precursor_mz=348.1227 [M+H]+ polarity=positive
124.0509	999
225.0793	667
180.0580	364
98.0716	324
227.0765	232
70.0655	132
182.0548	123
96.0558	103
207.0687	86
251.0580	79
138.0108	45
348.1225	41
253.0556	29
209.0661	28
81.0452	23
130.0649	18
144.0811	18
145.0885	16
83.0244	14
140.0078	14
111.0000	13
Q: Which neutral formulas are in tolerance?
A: C16H18ClN5O2 (+1.5 ppm), C15H19F2NO6 (-7.5 ppm), C12H22N5O3PS (-7.7 ppm); 75 CHNOPSFCl formulas within 10 ppm
Q: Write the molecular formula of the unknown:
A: C16H18ClN5O2
Q: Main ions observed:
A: 225.0793 C11H14ClN2O+; 180.0580 C10H11ClN+; 124.0509 C5H6N3O+
Q: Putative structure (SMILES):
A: C1CC(NC(=O)Nc2ccn(C)n2)C(=O)N(c2ccccc2Cl)C1
Q: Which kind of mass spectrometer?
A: Bruker timsTOF Pro 2
Q: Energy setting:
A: stepped 20/40/60 eV
Q: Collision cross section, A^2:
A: 177.9
